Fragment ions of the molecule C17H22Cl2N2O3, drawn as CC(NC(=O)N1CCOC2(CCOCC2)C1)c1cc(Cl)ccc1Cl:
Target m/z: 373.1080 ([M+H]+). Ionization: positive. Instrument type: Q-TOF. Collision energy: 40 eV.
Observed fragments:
158.1185 1000 | 97.0657 906 | 172.9926 724 | 137.0162 189 | 140.1081 104 | 79.0556 71 | 183.1134 49 | 128.1080 42 | 102.0472 42 | 122.0970 39 | 112.0761 27 | 201.1245 22
Collision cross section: 185.4
